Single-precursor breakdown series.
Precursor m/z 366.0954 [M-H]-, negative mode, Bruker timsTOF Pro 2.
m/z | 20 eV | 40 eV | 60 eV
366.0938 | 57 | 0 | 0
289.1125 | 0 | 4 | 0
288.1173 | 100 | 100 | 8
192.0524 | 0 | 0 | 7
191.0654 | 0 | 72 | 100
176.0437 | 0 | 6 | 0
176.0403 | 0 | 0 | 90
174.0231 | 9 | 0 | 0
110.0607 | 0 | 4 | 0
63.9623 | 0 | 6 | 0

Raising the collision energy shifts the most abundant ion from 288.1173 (C15H18N3OS-) to 191.0654 (C10H11N2S-).
{"fragments": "288.1173 C15H18N3OS-; 191.0654 C10H11N2S-; 176.0403 C6H10NO3S-", "formula": "C16H21N3O3S2", "smiles": "CC(C)c1nc2ccc(NC(=O)C3CCCN3S(C)(=O)=O)cc2s1"}
